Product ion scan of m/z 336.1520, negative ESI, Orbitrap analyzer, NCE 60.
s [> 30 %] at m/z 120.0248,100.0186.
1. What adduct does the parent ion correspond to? [M-H]-
2. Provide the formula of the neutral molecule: C20H20FN3O
3. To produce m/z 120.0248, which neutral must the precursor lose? C13H16N2O
4. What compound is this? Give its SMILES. CC1CCCCN1c1ccc(NC(=O)c2ccc(C#N)cc2F)cc1
